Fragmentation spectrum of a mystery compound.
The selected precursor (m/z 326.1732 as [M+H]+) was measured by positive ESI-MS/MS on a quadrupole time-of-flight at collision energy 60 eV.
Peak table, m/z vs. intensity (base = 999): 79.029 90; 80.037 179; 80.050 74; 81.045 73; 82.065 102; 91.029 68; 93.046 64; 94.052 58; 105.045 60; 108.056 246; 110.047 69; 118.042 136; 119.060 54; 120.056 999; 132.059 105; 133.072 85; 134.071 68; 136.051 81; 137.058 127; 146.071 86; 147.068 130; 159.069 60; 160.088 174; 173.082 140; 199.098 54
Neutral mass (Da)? 325.1651. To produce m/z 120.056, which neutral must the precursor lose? C10H14N4O. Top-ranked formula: C16H19N7O. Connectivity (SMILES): COC1CC(CNc2nc(C)cc(C#N)n2)N(c2ccncn2)C1.
